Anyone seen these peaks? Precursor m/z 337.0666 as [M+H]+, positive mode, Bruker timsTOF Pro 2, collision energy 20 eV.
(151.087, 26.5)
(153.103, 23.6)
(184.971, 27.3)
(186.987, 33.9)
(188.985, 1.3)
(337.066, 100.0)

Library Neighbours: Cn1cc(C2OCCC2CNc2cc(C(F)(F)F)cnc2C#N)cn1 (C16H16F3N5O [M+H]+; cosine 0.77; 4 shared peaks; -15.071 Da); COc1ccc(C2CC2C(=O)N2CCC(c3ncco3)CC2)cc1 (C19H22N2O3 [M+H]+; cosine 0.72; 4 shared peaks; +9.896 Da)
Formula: C14H17BrN4O
Precursor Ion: C14H18BrN4O+
Fragments: 186.987 C6H8BrN2+, 184.971 C6H6BrN2+, 153.103 C8H13N2O+, 151.087 C8H11N2O+
Smiles: Brc1cncc(NCC2CCOC2c2cnn(C)c2)c1
